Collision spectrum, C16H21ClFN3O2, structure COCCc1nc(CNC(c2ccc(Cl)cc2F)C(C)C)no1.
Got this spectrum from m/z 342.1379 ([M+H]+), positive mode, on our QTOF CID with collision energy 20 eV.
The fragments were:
tall [> 30 %]: 143.0065 185.0535 | medium [5–30 %]: 157.0220 158.0932
